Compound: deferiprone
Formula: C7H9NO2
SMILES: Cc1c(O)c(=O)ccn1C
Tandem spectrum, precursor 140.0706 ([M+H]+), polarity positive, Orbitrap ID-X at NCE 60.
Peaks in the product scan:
42.034[257], 43.018[154], 53.038[999], 65.038[132], 67.054[325], 94.065[204], 96.044[345], 140.071[473]
